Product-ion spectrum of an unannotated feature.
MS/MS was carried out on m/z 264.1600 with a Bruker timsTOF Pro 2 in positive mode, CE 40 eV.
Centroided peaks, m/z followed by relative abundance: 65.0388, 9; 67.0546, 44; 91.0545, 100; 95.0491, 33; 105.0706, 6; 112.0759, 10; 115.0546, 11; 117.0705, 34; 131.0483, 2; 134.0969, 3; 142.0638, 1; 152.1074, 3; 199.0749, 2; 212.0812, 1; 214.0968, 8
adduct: [M+H]+
diagnostic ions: 91.0545 = benzyl/tropylium
formula: C15H21NO3
smiles: CC1(O)CC(C(=O)NC(CO)Cc2ccccc2)C1
name: 3-hydroxy-N-[(2S)-1-hydroxy-3-phenylpropan-2-yl]-3-methylcyclobutane-1-carboxamide
